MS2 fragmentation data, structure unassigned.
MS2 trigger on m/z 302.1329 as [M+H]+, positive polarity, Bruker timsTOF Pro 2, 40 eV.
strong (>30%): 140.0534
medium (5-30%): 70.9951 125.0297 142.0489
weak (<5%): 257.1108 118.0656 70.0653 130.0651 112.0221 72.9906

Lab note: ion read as [M+H]+, so M = 302.1329 - 1.0073 = 301.1256 Da.
Even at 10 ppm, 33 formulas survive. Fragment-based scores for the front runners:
C13H20FN3O2S -1.3 ppm, 96%
C16H19N3OS +2.5 ppm, 96%
C7H18F2N7O2P +9.5 ppm, 98%
The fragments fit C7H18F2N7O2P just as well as C16H19N3OS, but the true formula is C16H19N3OS (+2.5 ppm, RDBE 9).
Diagnostic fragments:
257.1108 C15H17N2S+, loss of formamide (or NH3 + CO) (CH3NO)
140.0534 C7H10NS+, loss of C9H10N2O
125.0297 C6H7NS+, loss of C10H13N2O
118.0656 C8H8N+, loss of C8H12N2OS
Putative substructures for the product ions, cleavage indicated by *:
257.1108 *C1Cc2ccccc2N1Cc1csc(CCC)n1
140.0534 *Cc1csc(CCC)n1
125.0297 *c1csc(CCC)n1
118.0656 *C1Cc2ccccc2N1*
We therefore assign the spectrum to CCCc1nc(CN2c3ccccc3CC2C(N)=O)cs1, a compound of formula C16H19N3OS.
